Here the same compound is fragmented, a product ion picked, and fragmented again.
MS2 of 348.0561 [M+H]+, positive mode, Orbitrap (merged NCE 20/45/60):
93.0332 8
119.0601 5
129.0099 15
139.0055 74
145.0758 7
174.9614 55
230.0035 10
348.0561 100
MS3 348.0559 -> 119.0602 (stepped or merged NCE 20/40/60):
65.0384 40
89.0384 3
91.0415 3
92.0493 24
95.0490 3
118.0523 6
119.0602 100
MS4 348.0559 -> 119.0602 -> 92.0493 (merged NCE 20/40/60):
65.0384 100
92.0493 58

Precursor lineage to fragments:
C16H15ClN3O2S+ -(C9H8ClNO2S)-> C7H7N2+ -(CHN)-> C6H6N+
Chemical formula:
C16H14ClN3O2S
Top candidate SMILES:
O=S(=O)(c1ccccc1Cl)N1CC(n2cnc3ccccc32)C1
